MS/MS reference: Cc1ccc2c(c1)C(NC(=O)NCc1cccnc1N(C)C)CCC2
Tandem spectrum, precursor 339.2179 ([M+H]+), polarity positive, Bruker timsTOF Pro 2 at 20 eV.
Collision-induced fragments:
(178.0984, 100%)(C9H12N3O+) (135.0922, 66%)(C8H11N2+)
(123.0925, 43%)(C7H11N2+) (145.1018, 25%)(C11H13+)
(339.2188, 15%)(C20H27N4O+) (195.1248, 9%)(C9H15N4O+)
(152.1189, 2%)(C8H14N3+)
Collision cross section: 187.1
